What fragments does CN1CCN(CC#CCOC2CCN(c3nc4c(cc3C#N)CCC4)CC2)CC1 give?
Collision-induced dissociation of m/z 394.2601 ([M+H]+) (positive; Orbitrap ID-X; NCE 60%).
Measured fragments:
m/z	RelativeIntensity	Ion
58.0651	215	C3H8N+
70.0650	558	C4H8N+
97.0760	63	C5H9N2+
113.1072	208	C6H13N2+
172.0870	999	C10H10N3+
198.1027	272	C12H12N3+
209.1075	95	C14H13N2+
226.1342	278	C14H16N3+
